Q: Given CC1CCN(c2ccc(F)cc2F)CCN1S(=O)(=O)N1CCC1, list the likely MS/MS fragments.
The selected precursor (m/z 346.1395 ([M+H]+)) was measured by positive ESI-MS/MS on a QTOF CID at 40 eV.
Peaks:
BIG PEAKS [>30%]: 140.031; 156.063; 168.063. MID-SIZE PEAKS [5-30%]: 120.013; 142.047; 163.055; 170.078; 182.078; 183.074; 209.089; 224.113. SMALL PEAKS [<5%]: 84.082.
